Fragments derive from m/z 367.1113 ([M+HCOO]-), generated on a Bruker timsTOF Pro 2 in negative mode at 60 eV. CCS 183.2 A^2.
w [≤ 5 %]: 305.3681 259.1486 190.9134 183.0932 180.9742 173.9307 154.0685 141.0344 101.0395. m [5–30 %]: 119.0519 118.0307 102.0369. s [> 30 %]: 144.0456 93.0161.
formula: C16H16F2N2O3
groups: amide, alcohol, benzene ring
name: 1-[3-(difluoromethyl)-3-hydroxyazetidin-1-yl]-3-(5-phenyl-1,3-oxazol-2-yl)propan-1-one
smiles: O=C(CCc1ncc(-c2ccccc2)o1)N1CC(O)(C(F)F)C1
